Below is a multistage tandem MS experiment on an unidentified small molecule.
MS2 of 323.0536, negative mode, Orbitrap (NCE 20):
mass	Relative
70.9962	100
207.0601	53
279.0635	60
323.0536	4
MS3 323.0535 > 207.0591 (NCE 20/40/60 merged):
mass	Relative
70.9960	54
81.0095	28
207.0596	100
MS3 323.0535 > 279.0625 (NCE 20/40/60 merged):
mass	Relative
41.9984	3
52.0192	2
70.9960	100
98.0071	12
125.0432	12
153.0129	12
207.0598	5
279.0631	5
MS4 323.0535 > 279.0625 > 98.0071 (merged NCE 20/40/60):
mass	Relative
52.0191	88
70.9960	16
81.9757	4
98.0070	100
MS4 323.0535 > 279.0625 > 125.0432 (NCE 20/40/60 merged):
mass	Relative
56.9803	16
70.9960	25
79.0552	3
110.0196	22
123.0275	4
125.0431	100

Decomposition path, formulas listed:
C14H15N2O3S2- -(CO2)-> C13H15N2OS2- -(C9H11NOS)-> C4H4NS-
C14H15N2O3S2- -(CO2)-> C13H15N2OS2- -(C6H6N2OS)-> C7H9S-
Ionization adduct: [M-H]-. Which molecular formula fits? C14H16N2O3S2. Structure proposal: CCc1sc(C(=O)NCc2nc(C)c(C(=O)O)s2)cc1C.
